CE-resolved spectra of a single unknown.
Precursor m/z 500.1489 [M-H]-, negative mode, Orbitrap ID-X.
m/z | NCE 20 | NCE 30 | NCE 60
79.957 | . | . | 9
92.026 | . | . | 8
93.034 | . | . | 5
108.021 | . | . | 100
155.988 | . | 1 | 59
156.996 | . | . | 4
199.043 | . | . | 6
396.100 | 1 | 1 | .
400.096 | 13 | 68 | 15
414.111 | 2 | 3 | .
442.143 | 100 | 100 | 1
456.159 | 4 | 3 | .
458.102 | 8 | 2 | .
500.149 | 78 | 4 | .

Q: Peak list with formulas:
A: 442.143 C22H24N3O5S-; 400.096 C19H18N3O5S-
Q: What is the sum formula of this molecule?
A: C24H27N3O7S
Q: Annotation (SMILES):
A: CC(C)Oc1ccc(S(=O)(=O)N2CCN(c3ccc(-c4ncco4)c(OCC(=O)O)c3)CC2)cc1
Q: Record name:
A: Asapiprant
